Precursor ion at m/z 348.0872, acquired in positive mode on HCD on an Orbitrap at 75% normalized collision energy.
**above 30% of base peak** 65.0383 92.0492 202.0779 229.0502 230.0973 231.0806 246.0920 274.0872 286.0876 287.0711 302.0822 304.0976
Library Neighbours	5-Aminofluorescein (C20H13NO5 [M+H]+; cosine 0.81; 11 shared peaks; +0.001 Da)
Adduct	[M+H]+
Neutral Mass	347.0794
Formula	C20H13NO5
Class	1-benzopyrans
Smiles	Nc1ccc2c(c1)C1(OC2=O)c2ccc(O)cc2Oc2cc(O)ccc21
Name	6-Aminofluorescein
